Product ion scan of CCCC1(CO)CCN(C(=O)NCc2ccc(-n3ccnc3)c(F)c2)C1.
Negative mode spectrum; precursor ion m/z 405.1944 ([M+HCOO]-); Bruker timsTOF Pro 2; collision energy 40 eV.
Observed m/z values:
* 140.107(23) "C8H14NO-"
* 142.124(4) "C8H16NO-"
* 161.051(31) "C9H6FN2-"
* 188.061(9)
* 196.052(3) "C11H6N3O-"
* 216.058(100) "C11H7FN3O-"
* 339.189(2)
* 359.184(3)
CCS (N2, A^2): 202.8
